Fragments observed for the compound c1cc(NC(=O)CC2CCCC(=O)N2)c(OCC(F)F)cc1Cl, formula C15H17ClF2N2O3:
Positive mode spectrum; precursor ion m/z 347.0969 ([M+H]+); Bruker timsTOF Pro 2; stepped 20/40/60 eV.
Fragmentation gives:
STRONG (30-100%): 98.060 [C5H8NO+]	140.071	347.098 [C15H18ClF2N2O3+]
MEDIUM (5-30%): 70.065 [C4H8N+]	143.014	208.034 [C8H9ClF2NO+]
WEAK (0-5%): 250.044 [C10H11ClF2NO2+]
Collision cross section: 181.1
